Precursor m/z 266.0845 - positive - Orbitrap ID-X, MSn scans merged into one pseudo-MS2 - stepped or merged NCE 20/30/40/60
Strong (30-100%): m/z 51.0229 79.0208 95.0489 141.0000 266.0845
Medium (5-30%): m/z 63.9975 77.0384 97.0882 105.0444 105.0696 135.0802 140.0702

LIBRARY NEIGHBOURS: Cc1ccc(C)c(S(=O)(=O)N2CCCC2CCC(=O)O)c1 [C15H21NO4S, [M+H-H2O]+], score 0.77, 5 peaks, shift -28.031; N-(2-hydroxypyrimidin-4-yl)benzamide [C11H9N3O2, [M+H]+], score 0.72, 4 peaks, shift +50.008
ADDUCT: [M+H-H2O]+
CANDIDATE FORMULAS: C13H17NO4S (-0.1 ppm), C16H14ClN3 (+0.6 ppm), C11H19F2NOS2 (+0.6 ppm), C14H10FN5O (+3.0 ppm); 14 CHNOPSFCl formulas within 5 ppm
FORMULA: C13H17NO4S
DIAGNOSTIC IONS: 77.0384 = phenyl
RDBE: 6
SMILES: O=C(O)CC1CCCN(S(=O)(=O)c2ccccc2)C1
NAME: [1-(Phenylsulfonyl)piperidin-3-yl]acetic acid
